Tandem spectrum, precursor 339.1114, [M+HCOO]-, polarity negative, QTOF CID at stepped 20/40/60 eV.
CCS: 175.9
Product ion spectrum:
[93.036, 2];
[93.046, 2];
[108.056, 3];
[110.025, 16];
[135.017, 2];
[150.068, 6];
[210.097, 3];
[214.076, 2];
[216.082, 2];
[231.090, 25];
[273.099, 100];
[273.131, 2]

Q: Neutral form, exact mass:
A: 294.1128
Q: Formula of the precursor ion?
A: C14H16FN4O5-
Q: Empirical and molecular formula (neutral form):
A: C13H15FN4O3
Q: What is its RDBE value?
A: 8
Q: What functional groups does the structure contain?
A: amide, pyrrolidine, furan
Q: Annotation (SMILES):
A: Cc1nnc(N2CC(F)CC2CNC(=O)c2ccoc2)o1
Q: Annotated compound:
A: N-{[(2S,4S)-4-fluoro-1-(5-methyl-1,3,4-oxadiazol-2-yl)pyrrolidin-2-yl]methyl}furan-3-carboxamide
